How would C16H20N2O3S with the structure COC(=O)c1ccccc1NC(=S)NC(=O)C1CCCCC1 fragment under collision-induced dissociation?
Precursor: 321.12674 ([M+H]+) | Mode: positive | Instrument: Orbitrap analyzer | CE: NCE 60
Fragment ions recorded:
{"MZ": [55.05395, 83.08518, 92.04913, 93.06954, 120.04411, 128.10675, 162.00076],
 "I": [35, 54, 6, 6, 100, 22, 34],
 "assignment": ["C4H7+", "C6H11+", "C6H6N+", "C7H9+", "C7H6NO+", "C7H14NO+", "C8H4NOS+"]}
